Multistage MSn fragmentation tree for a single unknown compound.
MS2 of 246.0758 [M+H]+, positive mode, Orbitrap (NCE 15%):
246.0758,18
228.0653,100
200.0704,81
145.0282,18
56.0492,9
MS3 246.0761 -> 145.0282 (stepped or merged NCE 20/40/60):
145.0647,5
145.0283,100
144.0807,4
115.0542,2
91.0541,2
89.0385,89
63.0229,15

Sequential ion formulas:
C13H12NO4+ -(C4H7NO2)-> C9H5O2+
{"formula": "C13H11NO4", "smiles": "N(C(=O)c1cc2ccccc2o1)C1(C(=O)O)CC1"}
